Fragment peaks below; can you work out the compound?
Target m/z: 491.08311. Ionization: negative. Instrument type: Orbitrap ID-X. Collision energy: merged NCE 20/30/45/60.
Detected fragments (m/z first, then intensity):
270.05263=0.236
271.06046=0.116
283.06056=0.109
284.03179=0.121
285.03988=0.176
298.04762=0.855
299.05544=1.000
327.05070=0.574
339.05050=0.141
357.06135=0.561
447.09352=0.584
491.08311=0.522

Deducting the [M-H]- adduct from the precursor gives 491.08311 + 1.0073 = 492.0904 Da.
Within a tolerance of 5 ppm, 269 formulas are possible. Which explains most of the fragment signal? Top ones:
C22H20O13 0.0 ppm, 100%
C24H23ClFO6P -0.2 ppm, 100%
C14H21F5O13 +0.3 ppm, 100%
C22H11F3N8O3 -0.5 ppm, 100%
Equal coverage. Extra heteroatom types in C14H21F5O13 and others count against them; C22H20O13 stands (0.0 ppm, RDBE 13).
Major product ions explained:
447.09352 C21H19O11-, loss of carbon dioxide (CO2)
357.06135 C18H13O8-, loss of C4H6O5
327.05070 C17H11O7-, loss of C5H8O6
299.05544 C16H11O6-, loss of C6H8O7
298.04762 C16H10O6-, loss of C6H9O7
Name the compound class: Benzenoids / Anthracenes
Assigned: Carminic acid / C22H20O13 / Cc1c(C(=O)O)c(O)cc2c1C(=O)c1c(O)c(C3OC(CO)C(O)C(O)C3O)c(O)c(O)c1C2=O
